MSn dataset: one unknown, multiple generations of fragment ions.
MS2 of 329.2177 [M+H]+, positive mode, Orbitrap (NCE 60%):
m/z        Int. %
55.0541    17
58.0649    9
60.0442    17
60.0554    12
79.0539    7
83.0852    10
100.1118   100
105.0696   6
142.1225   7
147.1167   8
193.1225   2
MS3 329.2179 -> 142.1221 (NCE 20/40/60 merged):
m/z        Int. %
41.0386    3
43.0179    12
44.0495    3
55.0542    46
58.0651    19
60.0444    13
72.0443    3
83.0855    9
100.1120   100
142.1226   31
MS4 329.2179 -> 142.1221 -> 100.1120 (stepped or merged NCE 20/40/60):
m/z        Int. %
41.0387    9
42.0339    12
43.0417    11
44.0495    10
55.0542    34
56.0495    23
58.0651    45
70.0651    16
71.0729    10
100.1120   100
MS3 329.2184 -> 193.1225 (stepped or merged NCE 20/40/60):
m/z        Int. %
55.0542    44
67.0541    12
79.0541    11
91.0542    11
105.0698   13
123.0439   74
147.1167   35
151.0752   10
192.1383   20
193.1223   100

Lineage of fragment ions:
C15H29N4O4+ -(C7H13N3O3)-> C8H16NO+ -(C2H2O)-> C6H14N+
C15H29N4O4+ -(C3H12N4O2)-> C12H17O2+
1. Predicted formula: C15H28N4O4
2. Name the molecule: Peramivir
3. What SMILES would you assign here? CCC(CC)C(NC(C)=O)C1C(N=C(N)N)CC(C(=O)O)C1O
